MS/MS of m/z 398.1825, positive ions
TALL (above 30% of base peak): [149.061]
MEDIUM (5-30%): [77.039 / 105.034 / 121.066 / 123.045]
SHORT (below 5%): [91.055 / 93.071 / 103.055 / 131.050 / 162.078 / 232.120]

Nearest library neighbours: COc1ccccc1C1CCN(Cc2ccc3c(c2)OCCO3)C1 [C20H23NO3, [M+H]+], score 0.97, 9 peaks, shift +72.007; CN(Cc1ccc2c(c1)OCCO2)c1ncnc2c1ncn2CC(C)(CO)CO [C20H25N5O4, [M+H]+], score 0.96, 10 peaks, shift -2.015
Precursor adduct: [M+H]+
Mass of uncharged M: 397.1750
Formula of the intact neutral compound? C20H23N5O4
Looking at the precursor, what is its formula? C20H24N5O4+
Structure, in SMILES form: CN(Cc1ccc2c(c1)OCCO2)c1ncnc2c1ncn2CC1(CO)COC1
Instrument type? Bruker timsTOF Pro 2
CE: 60 eV
Collision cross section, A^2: 197.8
